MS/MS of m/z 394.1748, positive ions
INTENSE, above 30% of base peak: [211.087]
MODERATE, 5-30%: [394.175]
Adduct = [M+H]+
Formula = C20H22F3N3O2
Groups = alcohol, tertiary amine, benzene ring, furan, pyrazole, trifluoromethyl
Smiles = Cn1cc(CN2CCCC(O)(C(F)(F)F)CC2)c(-c2cc3ccccc3o2)n1
Instrument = Bruker timsTOF Pro 2
Collision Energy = 20 eV
Ccs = 183.6
